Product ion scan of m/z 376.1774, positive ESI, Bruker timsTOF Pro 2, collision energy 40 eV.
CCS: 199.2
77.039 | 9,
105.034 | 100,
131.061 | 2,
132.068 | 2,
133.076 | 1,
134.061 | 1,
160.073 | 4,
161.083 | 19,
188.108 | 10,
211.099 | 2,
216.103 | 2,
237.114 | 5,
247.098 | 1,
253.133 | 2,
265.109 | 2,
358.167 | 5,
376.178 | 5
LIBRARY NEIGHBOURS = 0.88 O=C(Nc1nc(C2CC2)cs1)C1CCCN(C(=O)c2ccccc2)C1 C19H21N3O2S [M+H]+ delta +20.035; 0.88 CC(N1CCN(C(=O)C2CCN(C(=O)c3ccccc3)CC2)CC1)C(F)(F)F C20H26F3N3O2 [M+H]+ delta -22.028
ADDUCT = [M+H]+
FORMULA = C21H21N5O2
SMILES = c1c(-c2ccncc2)n[nH]c1NC(=O)C1CCN(C(=O)c2ccccc2)CC1
